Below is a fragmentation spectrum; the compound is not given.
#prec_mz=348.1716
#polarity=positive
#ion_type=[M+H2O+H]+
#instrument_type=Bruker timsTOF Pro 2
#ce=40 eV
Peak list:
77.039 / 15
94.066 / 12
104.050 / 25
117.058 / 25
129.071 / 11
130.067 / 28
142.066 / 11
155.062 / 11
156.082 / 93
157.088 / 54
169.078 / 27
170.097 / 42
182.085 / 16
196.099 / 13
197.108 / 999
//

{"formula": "C18H20FN3O2", "smiles": "O(C)c1ccccc1N1CCC(NC(C)c2cncc(F)c2)C1=O", "name": "3-{[1-(5-fluoropyridin-3-yl)ethyl]amino}-1-(2-methoxyphenyl)pyrrolidin-2-one"}
